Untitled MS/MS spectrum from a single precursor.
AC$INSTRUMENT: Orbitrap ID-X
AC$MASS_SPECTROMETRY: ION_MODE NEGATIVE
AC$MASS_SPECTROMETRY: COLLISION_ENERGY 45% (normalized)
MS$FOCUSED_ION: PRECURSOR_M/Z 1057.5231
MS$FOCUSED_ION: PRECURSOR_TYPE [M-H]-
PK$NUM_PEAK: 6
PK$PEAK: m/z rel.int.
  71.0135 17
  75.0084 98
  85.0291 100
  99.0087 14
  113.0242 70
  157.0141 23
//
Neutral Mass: 1058.5298
Precursor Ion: C52H81O22-
Fragments: 157.0141 C6H5O5-; 113.0242 C5H5O3-; 99.0087 C4H3O3-; 85.0291 C4H5O2-; 75.0084 C2H3O3-; 71.0135 C3H3O2-
Diagnostic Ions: 113.0242 = hexuronic-acid or hexose ring fragment
Formula: C52H82O22
Rdbe: 12
Class: Lipids and lipid-like molecules > Prenol lipids > Terpene glycosides
Groups: carboxylic acid; ester; alcohol; glycoside
Smiles: CC1OC(OC2C(OC(=O)C34CCC(C)(C)CC3C3=CCC5C6(C)CCC(OC7OC(C(=O)O)C(O)C(O)C7O)C(C)(C)C6CCC5(C)C3(C)CC4O)OC(CO)C2O)C(O)C(O)C1OC1OCC(O)C(O)C1O
